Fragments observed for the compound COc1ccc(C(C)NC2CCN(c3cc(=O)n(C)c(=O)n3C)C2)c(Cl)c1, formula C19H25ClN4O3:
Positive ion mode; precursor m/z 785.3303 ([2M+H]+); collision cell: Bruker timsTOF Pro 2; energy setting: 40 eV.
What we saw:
**30-100%** 225.136 169.041 [C9H10ClO+]
**5-30%** 226.132
